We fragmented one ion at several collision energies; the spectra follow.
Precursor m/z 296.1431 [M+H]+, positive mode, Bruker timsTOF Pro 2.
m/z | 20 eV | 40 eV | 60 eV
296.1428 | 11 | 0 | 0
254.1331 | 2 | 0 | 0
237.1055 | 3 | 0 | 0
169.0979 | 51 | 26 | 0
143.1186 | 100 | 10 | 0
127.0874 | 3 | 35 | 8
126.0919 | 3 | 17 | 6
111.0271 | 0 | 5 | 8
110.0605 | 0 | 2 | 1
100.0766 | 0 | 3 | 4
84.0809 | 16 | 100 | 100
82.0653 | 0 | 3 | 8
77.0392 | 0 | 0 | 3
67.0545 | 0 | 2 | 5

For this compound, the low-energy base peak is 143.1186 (C7H15N2O+) and the high-energy base peak is 84.0809 (C5H10N+).
Fragments	169.0979 C8H13N2O2+, 143.1186 C7H15N2O+, 127.0874 C6H11N2O+, 126.0919 C7H12NO+, 84.0809 C5H10N+
Formula	C14H21N3O2S
Smiles	s1ccc(CCNC(=O)N2CCCC(NC(C)=O)C2)c1
